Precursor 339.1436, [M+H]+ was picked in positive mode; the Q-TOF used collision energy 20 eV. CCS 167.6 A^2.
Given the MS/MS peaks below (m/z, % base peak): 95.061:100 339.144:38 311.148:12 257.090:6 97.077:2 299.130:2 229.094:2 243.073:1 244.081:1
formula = C16H17F3N4O
groups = lactam, tertiary amine, benzene ring, piperazine, imidazole, trifluoromethyl
smiles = Cn1ccnc1CN1CCNC(=O)C1c1ccccc1C(F)(F)F
